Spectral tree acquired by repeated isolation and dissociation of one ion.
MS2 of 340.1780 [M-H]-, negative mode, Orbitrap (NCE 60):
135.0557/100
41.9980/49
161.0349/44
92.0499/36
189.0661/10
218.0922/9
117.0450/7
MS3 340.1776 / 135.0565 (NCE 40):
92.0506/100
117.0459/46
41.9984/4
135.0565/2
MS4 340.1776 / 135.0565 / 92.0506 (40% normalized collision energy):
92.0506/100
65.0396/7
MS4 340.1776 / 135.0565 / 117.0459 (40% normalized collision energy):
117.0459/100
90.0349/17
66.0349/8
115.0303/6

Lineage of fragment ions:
C18H22N5O2-, minus C11H15N3O gives C7H7N2O-, minus CHNO gives C6H6N-
C18H22N5O2-, minus C11H15N3O gives C7H7N2O-, minus H2O gives C7H5N2-
Q: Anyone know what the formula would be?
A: C18H23N5O2
Q: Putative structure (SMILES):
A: CCn1cnc2c1CCN(C(C)C(=O)Nc1ccc(C(N)=O)cc1)C2
